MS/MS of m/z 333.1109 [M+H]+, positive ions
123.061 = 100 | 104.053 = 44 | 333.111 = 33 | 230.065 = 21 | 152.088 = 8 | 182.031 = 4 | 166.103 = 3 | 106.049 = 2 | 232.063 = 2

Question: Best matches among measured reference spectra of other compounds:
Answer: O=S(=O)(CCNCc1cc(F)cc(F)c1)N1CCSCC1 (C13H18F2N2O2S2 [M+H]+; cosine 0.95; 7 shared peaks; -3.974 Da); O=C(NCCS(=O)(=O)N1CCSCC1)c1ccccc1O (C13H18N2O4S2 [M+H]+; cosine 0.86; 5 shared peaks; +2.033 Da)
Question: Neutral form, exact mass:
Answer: 332.1028
Question: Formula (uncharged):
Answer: C14H21FN2O2S2
Question: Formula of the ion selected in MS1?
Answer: C14H22FN2O2S2+
Question: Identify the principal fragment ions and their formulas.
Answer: 230.065 C10H13FNO2S+; 182.031 C5H12NO2S2+; 152.088 C9H11FN+; 123.061 C8H8F+; 104.053 C4H10NS+
Question: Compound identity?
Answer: [(5-fluoro-2-methylphenyl)methyl][2-(thiomorpholine-4-sulfonyl)ethyl]amine
Question: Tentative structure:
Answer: S1CCN(S(=O)(=O)CCNCc2cc(F)ccc2C)CC1
Question: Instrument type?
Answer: Bruker timsTOF Pro 2
Question: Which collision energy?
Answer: 20 eV
Question: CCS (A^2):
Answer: 179.1
